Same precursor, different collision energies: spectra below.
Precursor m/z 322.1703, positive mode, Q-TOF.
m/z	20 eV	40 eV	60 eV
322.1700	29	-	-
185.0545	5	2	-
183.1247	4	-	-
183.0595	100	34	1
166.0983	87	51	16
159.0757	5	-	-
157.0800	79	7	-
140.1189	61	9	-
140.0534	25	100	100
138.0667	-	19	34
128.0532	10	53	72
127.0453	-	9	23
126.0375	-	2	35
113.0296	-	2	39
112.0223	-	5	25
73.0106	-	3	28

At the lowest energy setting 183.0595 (C8H11N2OS+) is the base peak; at the highest, 140.0534 (C7H10NS+) is.
What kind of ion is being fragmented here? [M+H]+. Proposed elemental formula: C15H23N5OS. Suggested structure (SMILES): c1(C)csc(C(C)CNC(=O)Nc2c(C)nn(CC)c2C)n1.
